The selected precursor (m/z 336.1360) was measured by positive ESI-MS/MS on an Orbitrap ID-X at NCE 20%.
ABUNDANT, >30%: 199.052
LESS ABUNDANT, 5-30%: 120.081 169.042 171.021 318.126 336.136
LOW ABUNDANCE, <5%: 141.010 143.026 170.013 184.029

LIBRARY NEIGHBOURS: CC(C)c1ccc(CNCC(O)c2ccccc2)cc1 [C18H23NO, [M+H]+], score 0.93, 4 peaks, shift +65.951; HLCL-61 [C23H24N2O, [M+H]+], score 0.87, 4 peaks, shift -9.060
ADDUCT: [M+H]+
CANDIDATE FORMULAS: C18H22ClNO3 (-0.3 ppm), C19H17F4N (-3.0 ppm), C12H17N9OS (+3.1 ppm), C13H22ClF4NO2 (+3.6 ppm), C14H23F2N3S2 (-4.2 ppm); 29 CHNOPSFCl formulas within 5 ppm
FORMULA: C18H22ClNO3
NEUTRAL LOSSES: H2O (water) to 318.126
GROUPS: alcohol, methoxy, secondary amine, benzene ring, aryl chloride
SMILES: CCOc1c(CNCC(O)c2ccccc2)cc(Cl)cc1OC
